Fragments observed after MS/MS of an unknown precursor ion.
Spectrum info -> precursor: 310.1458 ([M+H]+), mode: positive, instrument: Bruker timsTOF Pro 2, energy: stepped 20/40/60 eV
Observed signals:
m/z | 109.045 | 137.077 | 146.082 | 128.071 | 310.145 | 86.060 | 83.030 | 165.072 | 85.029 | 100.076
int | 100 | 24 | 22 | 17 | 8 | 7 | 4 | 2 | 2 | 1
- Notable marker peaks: 109.045 = fluorobenzyl
- What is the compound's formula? C16H20FNO4
- double_bond_equivalents: 7
- Structural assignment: CC(Cc1cccc(F)c1)C(=O)N1CCOC(CC(=O)O)C1
- Putative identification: 2-{4-[3-(3-fluorophenyl)-2-methylpropanoyl]morpholin-2-yl}acetic acid
